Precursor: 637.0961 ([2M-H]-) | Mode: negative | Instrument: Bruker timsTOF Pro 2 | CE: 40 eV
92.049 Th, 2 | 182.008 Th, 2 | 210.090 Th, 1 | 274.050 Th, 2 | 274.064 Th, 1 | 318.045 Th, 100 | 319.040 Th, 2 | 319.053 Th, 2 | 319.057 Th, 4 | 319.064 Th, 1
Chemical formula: C15H13NO5S
What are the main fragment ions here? 318.045 C15H12NO5S-
Any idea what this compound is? 3-(2,3-dihydro-1-benzofuran-5-sulfonamido)benzoic acid
Any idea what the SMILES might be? O=C(O)c1cccc(NS(=O)(=O)c2ccc3c(c2)CCO3)c1
